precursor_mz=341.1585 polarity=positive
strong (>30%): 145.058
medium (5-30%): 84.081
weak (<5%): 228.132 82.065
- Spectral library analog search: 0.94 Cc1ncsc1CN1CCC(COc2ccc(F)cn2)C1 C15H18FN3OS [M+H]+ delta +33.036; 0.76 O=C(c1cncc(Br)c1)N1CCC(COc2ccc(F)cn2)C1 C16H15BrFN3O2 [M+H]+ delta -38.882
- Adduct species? [M+H]+
- Formulas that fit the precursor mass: C16H19F3N4O (+0.4 ppm), C15H23F3O5 (+4.3 ppm), C14H24F3N2O2P (-4.5 ppm); 27 CHNOPSFCl formulas within 5 ppm
- Give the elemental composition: C16H19F3N4O
- Fragmentation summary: 84.081 C5H10N+, 82.065 C5H8N+
- Do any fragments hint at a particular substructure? 84.081 = tetrahydropyridinium (piperidine type)
- Please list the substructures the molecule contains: tertiary amine; pyridine; piperidine; pyrazole; aryl fluoride
- Canonical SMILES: Fc1cccnc1OC1CCN(Cc2cnn(CC(F)F)c2)CC1
- Instrument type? Orbitrap ID-X
- Collision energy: 30% (normalized)
